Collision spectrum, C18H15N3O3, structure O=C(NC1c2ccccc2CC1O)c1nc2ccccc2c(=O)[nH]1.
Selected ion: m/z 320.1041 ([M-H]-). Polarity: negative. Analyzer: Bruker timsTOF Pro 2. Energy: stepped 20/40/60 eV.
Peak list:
minor, <5%: 146.062 [C9H8NO-],174.056 [C10H8NO2-] | moderate, 5-30%: 188.047 [C9H6N3O2-],302.094 [C18H12N3O2-] | major, >30%: 145.041 [C8H5N2O-],320.105 [C18H14N3O3-]
Collision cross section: 180.6
